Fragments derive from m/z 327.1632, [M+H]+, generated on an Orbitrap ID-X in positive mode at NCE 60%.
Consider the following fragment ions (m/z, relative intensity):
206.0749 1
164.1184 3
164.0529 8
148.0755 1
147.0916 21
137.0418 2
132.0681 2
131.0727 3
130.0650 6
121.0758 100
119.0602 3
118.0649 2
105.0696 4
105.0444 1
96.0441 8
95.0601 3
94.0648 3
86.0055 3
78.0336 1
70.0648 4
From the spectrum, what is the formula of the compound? C18H22N4S
Interpreted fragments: 164.1184 C9H14N3+, 164.0529 C9H10NS+, 147.0916 C9H11N2+, 130.0650 C9H8N+, 121.0758 C7H9N2+, 105.0696 C8H9+, 95.0601 C5H7N2+, 70.0648 C4H8N+
Groups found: aniline nitrogen; benzene ring; pyridine; piperazine
Assigned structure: c1ccnc(N2CCN(C(=S)Nc3ccc(C)cc3C)CC2)c1
